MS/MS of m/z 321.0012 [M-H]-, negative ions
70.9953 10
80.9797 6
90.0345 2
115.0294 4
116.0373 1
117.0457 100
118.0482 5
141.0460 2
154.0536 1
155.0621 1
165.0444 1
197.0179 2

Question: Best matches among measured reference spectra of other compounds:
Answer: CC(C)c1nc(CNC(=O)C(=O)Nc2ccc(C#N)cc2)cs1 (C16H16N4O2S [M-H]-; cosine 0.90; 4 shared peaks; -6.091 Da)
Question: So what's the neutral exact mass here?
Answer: 322.0082
Question: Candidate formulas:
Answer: C13H10N2O4S2 (+0.9 ppm), C8H11ClF3N2O4P (-3.8 ppm), C18H8Cl2N2 (+6.3 ppm), C10H9Cl2F5N2 (+6.8 ppm); 100 CHNOPSFCl formulas within 10 ppm
Question: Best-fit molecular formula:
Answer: C13H10N2O4S2
Question: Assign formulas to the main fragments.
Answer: 117.0457 C7H5N2-, 115.0294 C7H3N2-, 80.9797 C4HS-
Question: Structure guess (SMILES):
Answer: Cc1cc(S(=O)(=O)Nc2cccc(C#N)c2)sc1C(=O)O
Question: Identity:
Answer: 5-[(3-cyanophenyl)sulfamoyl]-3-methylthiophene-2-carboxylic acid
Question: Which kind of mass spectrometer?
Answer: Bruker timsTOF Pro 2
Question: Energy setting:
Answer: 60 eV
Question: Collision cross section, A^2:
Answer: 166.7
